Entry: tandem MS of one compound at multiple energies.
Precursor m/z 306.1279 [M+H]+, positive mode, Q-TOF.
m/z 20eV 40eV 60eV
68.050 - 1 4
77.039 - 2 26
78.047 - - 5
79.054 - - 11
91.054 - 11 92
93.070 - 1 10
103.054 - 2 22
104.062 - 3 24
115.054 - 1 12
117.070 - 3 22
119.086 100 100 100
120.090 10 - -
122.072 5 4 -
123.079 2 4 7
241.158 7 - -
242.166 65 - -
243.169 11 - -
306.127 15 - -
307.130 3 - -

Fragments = 119.086 C9H11+; 117.070 C9H9+; 104.062 C8H8+; 103.054 C8H7+; 91.054 C7H7+; 77.039 C6H5+
Formula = C15H19N3O2S
Smiles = Cc1cc(C)cc(CS(=O)(=O)Cc2nc(C3CC3)n[nH]2)c1
Name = 3-cyclopropyl-5-{[(3,5-dimethylphenyl)methanesulfonyl]methyl}-1H-1,2,4-triazole
